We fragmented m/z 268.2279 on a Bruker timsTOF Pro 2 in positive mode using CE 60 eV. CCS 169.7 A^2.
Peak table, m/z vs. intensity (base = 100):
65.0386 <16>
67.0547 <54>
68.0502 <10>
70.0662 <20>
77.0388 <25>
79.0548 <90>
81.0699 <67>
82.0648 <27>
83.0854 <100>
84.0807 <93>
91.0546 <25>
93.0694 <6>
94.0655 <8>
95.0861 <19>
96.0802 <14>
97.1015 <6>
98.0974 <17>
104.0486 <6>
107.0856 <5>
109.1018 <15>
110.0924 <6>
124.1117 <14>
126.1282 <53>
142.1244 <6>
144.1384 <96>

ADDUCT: [M+H]+
NEUTRAL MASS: 267.2198
DIAGNOSTIC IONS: 84.0807 = tetrahydropyridinium (piperidine type)
FORMULA: C16H29NO2
RDBE: 3
SMILES: CC1(CC(=O)N2CCC(CCCO)CC2)CCCC1
NAME: 1-[4-(3-hydroxypropyl)piperidin-1-yl]-2-(1-methylcyclopentyl)ethan-1-one
